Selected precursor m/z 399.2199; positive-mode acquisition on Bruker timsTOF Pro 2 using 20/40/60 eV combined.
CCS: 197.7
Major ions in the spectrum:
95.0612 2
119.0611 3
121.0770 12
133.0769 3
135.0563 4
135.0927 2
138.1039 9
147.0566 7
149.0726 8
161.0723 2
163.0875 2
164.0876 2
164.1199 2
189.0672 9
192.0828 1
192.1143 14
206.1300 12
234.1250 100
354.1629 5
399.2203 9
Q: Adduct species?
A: [M+H]+
Q: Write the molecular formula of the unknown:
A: C22H27FN4O2
Q: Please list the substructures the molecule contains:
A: amide; lactam; benzene ring; pyrazole; aryl fluoride
Q: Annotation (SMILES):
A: CCN1C(=O)CCC(C(=O)N2CCc3cc(F)cc(C)c3C2)C1c1cnn(C)c1
